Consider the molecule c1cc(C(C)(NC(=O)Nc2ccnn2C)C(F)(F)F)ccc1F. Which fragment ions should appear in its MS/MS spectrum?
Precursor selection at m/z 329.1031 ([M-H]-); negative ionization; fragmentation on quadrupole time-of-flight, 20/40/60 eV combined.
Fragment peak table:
- +++ [over 30%]: 96.0567
- ++ [5 to 30%]: 81.0334 / 329.1040
- + [up to 5%]: 94.0413 / 68.9958
Ion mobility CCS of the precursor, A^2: 169.8
